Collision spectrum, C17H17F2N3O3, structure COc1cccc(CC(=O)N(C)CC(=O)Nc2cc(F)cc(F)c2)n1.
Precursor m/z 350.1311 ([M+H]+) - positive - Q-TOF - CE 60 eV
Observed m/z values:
77.039 20
79.042 13
79.055 11
92.050 13
93.057 5
94.066 19
107.037 23
122.061 100
Ion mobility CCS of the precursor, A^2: 181.4
